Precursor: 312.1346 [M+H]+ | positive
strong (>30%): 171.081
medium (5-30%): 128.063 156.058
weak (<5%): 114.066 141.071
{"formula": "C17H17N3O3", "smiles": "n1conc1C(C)NC(=O)Cc1cccc2ccc(OC)cc12", "instrument": "Bruker timsTOF Pro 2", "collision_energy": "40 eV", "ccs": "168.5"}
